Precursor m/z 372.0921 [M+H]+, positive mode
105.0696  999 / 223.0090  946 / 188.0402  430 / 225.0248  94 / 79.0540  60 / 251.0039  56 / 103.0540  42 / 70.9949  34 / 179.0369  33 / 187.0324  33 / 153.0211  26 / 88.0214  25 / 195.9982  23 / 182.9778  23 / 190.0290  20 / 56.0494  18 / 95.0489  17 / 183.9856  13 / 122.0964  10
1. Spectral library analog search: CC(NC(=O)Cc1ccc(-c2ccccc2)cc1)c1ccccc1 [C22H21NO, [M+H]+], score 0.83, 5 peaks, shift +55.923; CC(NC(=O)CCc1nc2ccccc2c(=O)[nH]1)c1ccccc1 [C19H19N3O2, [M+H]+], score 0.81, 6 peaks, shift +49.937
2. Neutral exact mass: 371.0859
3. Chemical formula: C19H18ClN3OS
4. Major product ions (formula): 251.0039 C11H8ClN2OS+, 225.0248 C10H10ClN2S+, 223.0090 C10H8ClN2S+, 188.0402 C10H8N2S+, 187.0324 C10H7N2S+, 105.0696 C8H9+, 103.0540 C8H7+, 79.0540 C6H7+
5. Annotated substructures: amide; aniline nitrogen; benzene ring; thiazole; aryl chloride
6. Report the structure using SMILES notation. c1sc(Nc2cccc(Cl)c2)nc1CC(=O)NCCc1ccccc1
7. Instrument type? Orbitrap ID-X
8. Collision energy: NCE 60%
